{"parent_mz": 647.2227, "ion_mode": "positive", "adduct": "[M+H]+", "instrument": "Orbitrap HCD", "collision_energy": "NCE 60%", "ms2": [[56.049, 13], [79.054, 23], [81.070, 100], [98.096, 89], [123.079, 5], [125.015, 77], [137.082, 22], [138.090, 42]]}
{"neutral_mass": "646.2163", "fragments": "138.090 C6H10N4+, 125.015 C7H6Cl+, 98.096 C6H12N+, 81.070 C6H9+, 79.054 C6H7+", "formula": "C30H39ClN6O4S2", "rdbe": "14", "name": "Deltasonamide 2", "smiles": "CNc1nccc(CN(C2CCC(N)CC2)S(=O)(=O)c2ccc(S(=O)(=O)N(Cc3ccc(Cl)cc3)C3CCCC3)cc2)n1"}
